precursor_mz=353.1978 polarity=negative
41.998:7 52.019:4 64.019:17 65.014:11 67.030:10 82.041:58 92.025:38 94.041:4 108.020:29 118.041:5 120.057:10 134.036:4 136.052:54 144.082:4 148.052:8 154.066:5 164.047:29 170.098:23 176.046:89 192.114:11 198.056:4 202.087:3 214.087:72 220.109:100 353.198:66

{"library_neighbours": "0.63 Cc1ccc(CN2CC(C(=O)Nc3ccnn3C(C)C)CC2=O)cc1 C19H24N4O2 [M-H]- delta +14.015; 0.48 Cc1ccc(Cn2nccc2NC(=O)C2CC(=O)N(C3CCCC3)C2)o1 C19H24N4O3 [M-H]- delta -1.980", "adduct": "[M-H]-", "neutral_mass": "354.2056", "candidate_formulas": "C20H26N4O2 (-1.4 ppm), C15H26F4N4O (+2.3 ppm), C17H32F2O3S (+3.0 ppm), C17H35FO2S2 (-3.3 ppm), C13H26N10S (-3.3 ppm); 20 CHNOPSFCl formulas within 5 ppm", "formula": "C20H26N4O2", "smiles": "c1cnn(C(C)(C)C)c1NC(=O)C1CC(=O)N(c2cccc(C)c2C)C1", "instrument": "Orbitrap ID-X, MSn scans merged into one pseudo-MS2", "collision_energy": "NCE 20/40/45/60 merged"}
